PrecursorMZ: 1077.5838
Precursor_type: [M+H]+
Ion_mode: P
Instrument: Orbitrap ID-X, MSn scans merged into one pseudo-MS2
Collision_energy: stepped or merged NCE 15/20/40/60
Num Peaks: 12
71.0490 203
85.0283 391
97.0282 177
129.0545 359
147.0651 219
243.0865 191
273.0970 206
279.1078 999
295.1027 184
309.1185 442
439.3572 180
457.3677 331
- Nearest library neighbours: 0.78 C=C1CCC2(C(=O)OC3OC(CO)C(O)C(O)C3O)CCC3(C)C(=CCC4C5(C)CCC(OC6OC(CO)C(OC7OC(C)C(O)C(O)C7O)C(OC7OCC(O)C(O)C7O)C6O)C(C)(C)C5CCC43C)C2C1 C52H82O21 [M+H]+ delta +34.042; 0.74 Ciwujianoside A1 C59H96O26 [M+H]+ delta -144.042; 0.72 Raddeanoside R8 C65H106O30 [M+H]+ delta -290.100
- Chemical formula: C53H88O22
- Assign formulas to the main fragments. 309.1185 C12H21O9+; 279.1078 C11H19O8+; 85.0283 C4H5O2+
- What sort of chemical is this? Triterpenoids
- Connectivity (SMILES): CC1OC(OC2C(OC3COC(OC4CCC5(C)C(CCC6(C)C5CCC57OCC8(CCC(C)(CO)CC85)C(O)CC67C)C4(C)C)C(OC4OC(CO)C(O)C(O)C4O)C3O)OC(CO)C(O)C2O)C(O)C(O)C1O
- Give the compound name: ardisicrenoside A
